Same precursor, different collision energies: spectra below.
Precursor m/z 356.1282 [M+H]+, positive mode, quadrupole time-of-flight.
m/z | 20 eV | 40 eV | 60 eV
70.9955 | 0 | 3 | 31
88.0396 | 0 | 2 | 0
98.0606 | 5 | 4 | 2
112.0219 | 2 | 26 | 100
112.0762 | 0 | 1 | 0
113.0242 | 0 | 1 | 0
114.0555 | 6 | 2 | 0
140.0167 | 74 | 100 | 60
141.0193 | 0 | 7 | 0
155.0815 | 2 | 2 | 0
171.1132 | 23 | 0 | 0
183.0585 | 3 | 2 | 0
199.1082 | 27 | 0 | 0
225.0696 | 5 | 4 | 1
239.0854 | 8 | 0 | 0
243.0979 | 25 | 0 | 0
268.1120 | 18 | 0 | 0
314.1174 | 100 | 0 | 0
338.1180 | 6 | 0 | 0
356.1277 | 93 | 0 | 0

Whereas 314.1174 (C13H20N3O4S+) is the most intense fragment under gentle conditions, 112.0219 (C5H6NS+) prevails under harsh ones.
{"fragments": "314.1174 C13H20N3O4S+, 268.1120 C12H18N3O2S+, 243.0979 C10H15N2O5+, 199.1082 C9H15N2O3+, 171.1132 C8H15N2O2+, 140.0167 C6H6NOS+, 112.0219 C5H6NS+", "formula": "C15H21N3O5S", "smiles": "CC(=O)N(CC(=O)O)CC1CN(C(=O)c2sc(C)nc2C)CCO1"}
